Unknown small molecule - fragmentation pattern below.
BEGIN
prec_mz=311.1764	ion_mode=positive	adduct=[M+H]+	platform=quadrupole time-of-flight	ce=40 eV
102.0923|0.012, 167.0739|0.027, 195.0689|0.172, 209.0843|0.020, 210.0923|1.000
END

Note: [M+H]+ assumed; M = 311.1764 - 1.0073 = 310.1691 Da.
Accurate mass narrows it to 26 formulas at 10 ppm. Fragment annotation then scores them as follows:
C19H22N2O2 +3.2 ppm, 100%
C11H26N4O4S +5.3 ppm, 100%
C14H23ClN6 +6.0 ppm, 98%
C12H19FN8O +8.2 ppm, 100%
C12H27FN4S2 +9.7 ppm, 98%
Coverage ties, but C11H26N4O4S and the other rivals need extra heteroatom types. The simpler C19H22N2O2 is right (+3.2 ppm; RDBE 10).
Sub-formulas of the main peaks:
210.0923 C14H12NO+, loss of C5H11NO
195.0689 C13H9NO+, loss of C6H14NO
Fragment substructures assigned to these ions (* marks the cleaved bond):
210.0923 *C(=O)c1ccccc1Nc1ccc(C)cc1
195.0689 *C(=O)c1ccccc1Nc1ccc(*)cc1
Formula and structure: C19H22N2O2; Cc1ccc(Nc2ccccc2C(=O)N2CCC(CO)C2)cc1
A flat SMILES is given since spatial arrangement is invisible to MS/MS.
